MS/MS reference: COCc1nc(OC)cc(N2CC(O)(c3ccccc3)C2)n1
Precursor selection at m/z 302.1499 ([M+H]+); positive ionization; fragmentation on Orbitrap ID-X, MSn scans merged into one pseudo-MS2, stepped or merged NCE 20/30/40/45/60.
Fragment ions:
moz:302.150, abundance:98, assignment:C16H20N3O3+; moz:284.140, abundance:100, assignment:C16H18N3O2+; moz:252.113, abundance:79, assignment:C15H14N3O+; moz:196.063, abundance:16; moz:182.093, abundance:94, assignment:C8H12N3O2+; moz:150.066, abundance:19, assignment:C7H8N3O+; moz:135.043, abundance:18, assignment:C6H5N3O+; moz:107.048, abundance:48, assignment:C5H5N3+; moz:91.054, abundance:28, assignment:C7H7+; moz:68.037, abundance:87; moz:56.049, abundance:15, assignment:C3H6N+; moz:53.026, abundance:13, assignment:C3H3N+; moz:52.018, abundance:17, assignment:C3H2N+
